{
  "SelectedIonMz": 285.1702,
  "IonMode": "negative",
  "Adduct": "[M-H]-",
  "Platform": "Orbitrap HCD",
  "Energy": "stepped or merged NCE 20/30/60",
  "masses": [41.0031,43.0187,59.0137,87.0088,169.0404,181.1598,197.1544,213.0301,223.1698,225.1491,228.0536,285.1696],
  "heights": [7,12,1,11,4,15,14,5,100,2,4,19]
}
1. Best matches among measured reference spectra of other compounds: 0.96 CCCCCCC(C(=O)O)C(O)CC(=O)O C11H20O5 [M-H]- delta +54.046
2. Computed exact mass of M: 286.1780
3. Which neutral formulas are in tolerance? C9H19FN10 (-1.2 ppm), C15H26O5 (-1.9 ppm), C11H22F4N4 (-2.0 ppm), C8H23FN6O4 (+3.5 ppm), C16H30S2 (-4.9 ppm); 6 CHNOPSFCl formulas within 5 ppm
4. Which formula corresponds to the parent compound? C15H26O5
5. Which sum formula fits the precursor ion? C15H25O5-
6. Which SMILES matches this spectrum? OC(=O)C(CCCCCCCCC=C)C(O)CC(=O)O
7. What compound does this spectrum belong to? 2-Dec-9-enyl-3-hydroxypentanedioic acid
